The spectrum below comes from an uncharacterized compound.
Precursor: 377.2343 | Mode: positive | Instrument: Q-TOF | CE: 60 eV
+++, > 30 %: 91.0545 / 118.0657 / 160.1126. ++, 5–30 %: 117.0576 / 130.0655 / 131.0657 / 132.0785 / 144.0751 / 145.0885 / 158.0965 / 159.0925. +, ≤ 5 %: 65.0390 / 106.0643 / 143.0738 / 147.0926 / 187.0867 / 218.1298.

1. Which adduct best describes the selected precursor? [M+H]+
2. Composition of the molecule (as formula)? C23H28N4O
3. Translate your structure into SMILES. CCc1nc2ccccc2n1CC(=O)N(C)Cc1ccccc1N1CCCC1
4. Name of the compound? 2-(2-ethyl-1H-1,3-benzodiazol-1-yl)-N-methyl-N-{[2-(pyrrolidin-1-yl)phenyl]methyl}acetamide
